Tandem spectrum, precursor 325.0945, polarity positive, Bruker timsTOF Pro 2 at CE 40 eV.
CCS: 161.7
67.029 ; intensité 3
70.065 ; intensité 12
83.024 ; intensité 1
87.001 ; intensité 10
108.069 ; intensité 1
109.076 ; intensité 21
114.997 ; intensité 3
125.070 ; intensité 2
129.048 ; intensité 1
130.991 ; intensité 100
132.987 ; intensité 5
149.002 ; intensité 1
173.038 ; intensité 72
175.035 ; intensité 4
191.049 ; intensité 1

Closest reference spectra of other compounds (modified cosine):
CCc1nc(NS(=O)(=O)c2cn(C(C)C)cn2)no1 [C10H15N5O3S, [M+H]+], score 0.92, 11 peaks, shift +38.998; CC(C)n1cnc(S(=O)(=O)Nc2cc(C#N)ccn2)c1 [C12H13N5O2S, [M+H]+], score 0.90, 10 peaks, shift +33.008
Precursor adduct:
[M+H]+
Possible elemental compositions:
C17H8N8 (+0.1 ppm), C10H18Cl2N6O2 (+1.2 ppm), C11H15F3N4O2S (+1.4 ppm), C16H12N4O4 (+4.2 ppm), C11H20F4O2S2 (+9.7 ppm); 74 CHNOPSFCl formulas within 10 ppm
What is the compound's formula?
C11H15F3N4O2S
Identify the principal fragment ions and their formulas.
173.038 C6H9N2O2S+; 130.991 C3H3N2O2S+; 109.076 C6H9N2+
Elucidated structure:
CC(C)n1cnc(S(=O)(=O)N(CCC#N)CC(F)(F)F)c1
